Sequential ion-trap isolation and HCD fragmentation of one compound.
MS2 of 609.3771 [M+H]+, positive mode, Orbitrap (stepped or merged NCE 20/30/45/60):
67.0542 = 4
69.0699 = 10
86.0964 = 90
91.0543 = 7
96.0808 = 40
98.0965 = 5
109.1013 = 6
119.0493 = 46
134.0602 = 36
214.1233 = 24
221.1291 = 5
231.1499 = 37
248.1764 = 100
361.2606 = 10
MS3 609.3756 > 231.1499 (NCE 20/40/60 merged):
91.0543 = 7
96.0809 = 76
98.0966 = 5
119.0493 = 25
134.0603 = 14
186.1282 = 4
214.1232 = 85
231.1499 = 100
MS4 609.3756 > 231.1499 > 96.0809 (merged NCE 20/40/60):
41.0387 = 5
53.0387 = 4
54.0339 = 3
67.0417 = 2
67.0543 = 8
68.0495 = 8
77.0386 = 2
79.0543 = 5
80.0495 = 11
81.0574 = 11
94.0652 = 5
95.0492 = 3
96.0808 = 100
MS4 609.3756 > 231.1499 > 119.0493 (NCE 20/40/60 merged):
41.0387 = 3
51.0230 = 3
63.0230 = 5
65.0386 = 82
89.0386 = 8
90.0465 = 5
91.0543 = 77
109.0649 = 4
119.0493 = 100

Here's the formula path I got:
C33H49N6O5+ -(C19H30N4O4)-> C14H19N2O+ -(C8H9NO)-> C6H10N+
C33H49N6O5+ -(C19H30N4O4)-> C14H19N2O+ -(C6H12N2)-> C8H7O+
{"formula": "C33H48N6O5", "smiles": "C1CC(CN)CCN1C(=O)c1cccc(CNC(=O)C(NC(=O)C(CC2CCCCC2)NC(=O)c2ccno2)C(C)CC)c1"}
